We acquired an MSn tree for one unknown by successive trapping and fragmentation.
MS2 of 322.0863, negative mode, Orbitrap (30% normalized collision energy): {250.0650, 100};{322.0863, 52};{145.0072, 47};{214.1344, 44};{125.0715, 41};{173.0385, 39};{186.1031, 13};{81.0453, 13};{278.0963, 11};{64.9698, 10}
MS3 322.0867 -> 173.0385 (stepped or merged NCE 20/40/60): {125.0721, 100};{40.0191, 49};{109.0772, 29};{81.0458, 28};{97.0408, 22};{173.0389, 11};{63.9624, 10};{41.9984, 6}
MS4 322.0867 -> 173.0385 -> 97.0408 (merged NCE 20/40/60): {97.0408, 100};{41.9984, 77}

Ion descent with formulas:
C14H16N3O4S- -(C8H7NO2)-> C6H9N2O2S-
adduct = [M-H]-
formula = C14H17N3O4S
smiles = CCn1cc(S(=O)(=O)NCc2ccc(C(=O)O)cc2)nc1C
